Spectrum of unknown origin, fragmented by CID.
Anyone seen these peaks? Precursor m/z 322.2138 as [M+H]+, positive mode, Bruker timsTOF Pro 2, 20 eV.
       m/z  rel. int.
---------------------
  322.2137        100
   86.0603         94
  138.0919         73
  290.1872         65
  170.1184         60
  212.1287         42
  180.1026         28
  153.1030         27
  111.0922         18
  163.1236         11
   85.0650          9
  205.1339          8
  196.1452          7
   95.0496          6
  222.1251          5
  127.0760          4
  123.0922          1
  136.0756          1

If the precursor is [M+H]+, then M = 322.2138 - 1.0073 = 321.2065 Da.
A 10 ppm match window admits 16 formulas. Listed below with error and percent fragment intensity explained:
C10H27N9OS +1.9 ppm, 80%
C17H27N3O3 +4.0 ppm, 100%
C12H28ClN7O +6.7 ppm, 57%
C11H28N7O2P +7.2 ppm, 90%
C10H24FN9O2 +8.8 ppm, 68%
Going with C17H27N3O3 here - most fragments fit it, +4.0 ppm off, RDBE 6.
Major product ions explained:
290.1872 C16H24N3O2+, loss of methanol (CH4O)
212.1287 C11H18NO3+, loss of C6H10N2
180.1026 C10H14NO2+, loss of C7H14N2O
170.1184 C9H16NO2+, loss of C8H12N2O
163.1236 C10H15N2+, loss of C7H13NO3
153.1030 C8H13N2O+, loss of C9H15NO2
138.0919 C8H12NO+, loss of C9H16N2O2
111.0922 C6H11N2+, loss of C11H17NO3
86.0603 C4H8NO+, loss of C13H20N2O2
Substructure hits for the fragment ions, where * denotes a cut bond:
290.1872 *C1(CC(=O)N2CCOCC2c2c(C)nn(C)c2C)CCC1
212.1287 *C1COCCN1C(=O)CC1(OC)CCC1
180.1026 *C1COCCN1C(=O)CC1(*)CCC1
170.1184 *CCN(*)C(=O)CC1(OC)CCC1
Output: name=2-(1-methoxycyclobutyl)-1-[3-(1,3,5-trimethyl-1H-pyrazol-4-yl)morpholin-4-yl]ethan-1-one; formula=C17H27N3O3; smiles=COC1(CC(=O)N2CCOCC2c2c(C)nn(C)c2C)CCC1
